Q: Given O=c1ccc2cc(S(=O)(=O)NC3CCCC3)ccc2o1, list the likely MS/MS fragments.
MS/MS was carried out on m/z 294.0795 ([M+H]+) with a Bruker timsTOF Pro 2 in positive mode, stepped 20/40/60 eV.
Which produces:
mz <- c(294.080, 226.017, 146.037, 118.041, 89.039, 208.992, 117.034, 145.029)
intensity <- c(1.00, 0.40, 0.18, 0.18, 0.17, 0.14, 0.12, 0.09)
label <- c("C14H16NO4S+", "C9H8NO4S+", "C9H6O2+", "C8H6O+", NA, "C9H5O4S+", "C8H5O+", "C9H5O2+")
Ion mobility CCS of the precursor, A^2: 170.9
